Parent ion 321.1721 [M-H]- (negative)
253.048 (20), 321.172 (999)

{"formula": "C19H22N4O", "precursor_ion": "C19H21N4O-", "instrument": "Orbitrap ID-X", "collision_energy": "NCE 20"}
